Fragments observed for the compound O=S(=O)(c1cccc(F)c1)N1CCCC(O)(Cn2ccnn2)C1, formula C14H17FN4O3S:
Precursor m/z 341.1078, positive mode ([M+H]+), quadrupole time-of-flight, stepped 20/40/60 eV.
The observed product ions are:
70.0413:41 75.0241:43 94.0663:119 95.0302:682 96.0817:45 158.9917:236 202.0345:31 242.0651:52 254.0649:857 272.0757:69 323.0978:155 341.1088:999
